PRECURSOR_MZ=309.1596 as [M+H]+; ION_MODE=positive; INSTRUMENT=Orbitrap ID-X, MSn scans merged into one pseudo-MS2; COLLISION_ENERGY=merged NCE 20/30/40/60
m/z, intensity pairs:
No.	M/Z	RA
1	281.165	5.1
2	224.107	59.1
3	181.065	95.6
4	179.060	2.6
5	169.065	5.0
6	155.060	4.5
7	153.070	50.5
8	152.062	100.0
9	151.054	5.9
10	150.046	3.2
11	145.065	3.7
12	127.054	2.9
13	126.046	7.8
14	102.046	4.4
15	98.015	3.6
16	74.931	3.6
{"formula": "C19H20N2O2", "smiles": "CCC1C(=O)NCCN1C(=O)c1ccc(-c2ccccc2)cc1"}
